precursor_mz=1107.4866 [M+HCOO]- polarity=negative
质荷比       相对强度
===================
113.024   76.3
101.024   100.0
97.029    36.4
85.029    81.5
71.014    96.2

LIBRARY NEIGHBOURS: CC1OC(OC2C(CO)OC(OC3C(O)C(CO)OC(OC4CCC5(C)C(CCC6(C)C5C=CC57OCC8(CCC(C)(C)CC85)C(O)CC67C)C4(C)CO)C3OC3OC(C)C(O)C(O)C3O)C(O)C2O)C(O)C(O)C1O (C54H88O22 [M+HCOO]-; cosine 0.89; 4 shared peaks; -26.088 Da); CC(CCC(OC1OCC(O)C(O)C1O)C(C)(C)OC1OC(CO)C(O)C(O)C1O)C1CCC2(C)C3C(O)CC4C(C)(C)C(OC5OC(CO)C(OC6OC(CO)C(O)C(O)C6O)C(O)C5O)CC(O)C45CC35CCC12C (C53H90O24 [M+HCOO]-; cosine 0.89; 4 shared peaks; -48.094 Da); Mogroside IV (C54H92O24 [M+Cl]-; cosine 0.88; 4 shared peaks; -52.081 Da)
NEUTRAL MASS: 1062.4883
FORMULA: C50H78O24
PRECURSOR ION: C51H79O26-
FRAGMENTS: 113.024 C5H5O3-, 101.024 C4H5O3-, 97.029 C5H5O2-, 85.029 C4H5O2-, 71.014 C3H3O2-
DIAGNOSTIC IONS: 113.024 = hexuronic-acid or hexose ring fragment
CLASS: Lipids and lipid-like molecules > Steroids and steroid derivatives > Steroidal glycosides
NP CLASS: Terpenoids / Steroids / Spirostane steroids
SMILES: CC1CCC2(OC1)OC1CC3C4CCC5CC(OC6OC(CO)C(OC7OC(CO)C(O)C(OC8OCC(O)C(O)C8O)C7OC7OC(CO)C(O)C(O)C7O)C(O)C6O)C(O)CC5(C)C4=CC(=O)C3(C)C1C2C
INSTRUMENT: Orbitrap ID-X
COLLISION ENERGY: merged NCE 15/20/60
